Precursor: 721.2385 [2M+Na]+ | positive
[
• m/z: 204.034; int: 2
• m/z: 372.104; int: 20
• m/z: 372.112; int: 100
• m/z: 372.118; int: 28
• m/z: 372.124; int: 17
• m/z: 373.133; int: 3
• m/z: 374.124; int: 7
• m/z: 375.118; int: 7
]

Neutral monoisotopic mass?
349.1238
Formula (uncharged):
C17H17F2N3O3
Instrument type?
Bruker timsTOF Pro 2
Energy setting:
40 eV
